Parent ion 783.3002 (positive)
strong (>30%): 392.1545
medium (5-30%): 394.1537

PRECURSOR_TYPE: [2M+H]+. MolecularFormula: C21H21N5OS. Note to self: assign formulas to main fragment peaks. 392.1545 C21H22N5OS+. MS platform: Bruker timsTOF Pro 2. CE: 20 eV. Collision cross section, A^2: 270.7.
